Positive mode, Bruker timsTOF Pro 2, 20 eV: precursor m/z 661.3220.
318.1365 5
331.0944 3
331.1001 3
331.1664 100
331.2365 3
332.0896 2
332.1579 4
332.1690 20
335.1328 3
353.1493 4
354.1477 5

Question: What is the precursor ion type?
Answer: [2M+H]+
Question: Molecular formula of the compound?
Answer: C18H22N2O4
Question: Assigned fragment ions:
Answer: 331.1664 C18H23N2O4+
Question: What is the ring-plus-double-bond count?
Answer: 9
